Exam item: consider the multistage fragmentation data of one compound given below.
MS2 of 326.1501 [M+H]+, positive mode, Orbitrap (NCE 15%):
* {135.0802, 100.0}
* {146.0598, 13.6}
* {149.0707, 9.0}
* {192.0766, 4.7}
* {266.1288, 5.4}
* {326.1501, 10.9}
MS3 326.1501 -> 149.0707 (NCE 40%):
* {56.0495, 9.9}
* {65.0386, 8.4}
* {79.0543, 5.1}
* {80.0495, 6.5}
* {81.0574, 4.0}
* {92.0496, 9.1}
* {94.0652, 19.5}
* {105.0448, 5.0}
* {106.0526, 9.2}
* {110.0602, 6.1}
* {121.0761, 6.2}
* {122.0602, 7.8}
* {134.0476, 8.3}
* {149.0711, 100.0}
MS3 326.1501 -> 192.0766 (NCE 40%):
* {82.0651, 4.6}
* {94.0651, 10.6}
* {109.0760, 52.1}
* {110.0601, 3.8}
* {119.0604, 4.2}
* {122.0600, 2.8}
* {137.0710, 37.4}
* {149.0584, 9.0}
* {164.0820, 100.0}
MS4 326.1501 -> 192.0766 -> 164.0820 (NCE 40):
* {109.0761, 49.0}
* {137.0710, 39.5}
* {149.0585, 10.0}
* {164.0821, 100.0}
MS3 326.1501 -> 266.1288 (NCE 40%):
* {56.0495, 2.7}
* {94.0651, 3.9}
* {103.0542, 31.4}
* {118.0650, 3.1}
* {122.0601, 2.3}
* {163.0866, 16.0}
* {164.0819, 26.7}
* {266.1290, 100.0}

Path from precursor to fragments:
C18H20N3O3+ -(C9H10O)-> C9H10N3O2+ -(CO)-> C8H10N3O+
C18H20N3O3+ -(C2H4O2)-> C16H16N3O+
{"formula": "C18H19N3O3", "smiles": "COC(C)(c1ccccc1)c1nc(-c2ccc(C)n(C)c2=O)no1"}
